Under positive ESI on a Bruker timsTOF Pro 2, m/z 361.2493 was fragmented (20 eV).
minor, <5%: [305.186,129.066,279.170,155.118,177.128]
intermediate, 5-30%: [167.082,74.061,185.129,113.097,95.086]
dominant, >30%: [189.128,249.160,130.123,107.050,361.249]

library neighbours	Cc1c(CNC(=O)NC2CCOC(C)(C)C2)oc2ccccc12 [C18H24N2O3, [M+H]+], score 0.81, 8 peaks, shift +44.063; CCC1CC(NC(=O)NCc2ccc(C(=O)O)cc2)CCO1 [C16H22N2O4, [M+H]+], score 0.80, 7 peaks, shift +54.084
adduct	[M+H]+
candidate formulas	C21H32N2O3 (+2.0 ppm), C20H37ClO3 (-3.1 ppm), C15H33N6O2P (+4.9 ppm), C21H35ClF2 (+6.9 ppm), C26H32O (-9.1 ppm); 21 CHNOPSFCl formulas within 10 ppm
formula	C21H32N2O3
precursor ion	C21H33N2O3+
smiles	CC1(C)CC(NC(=O)NCc2ccc(OC3CCCCC3)cc2)CCO1
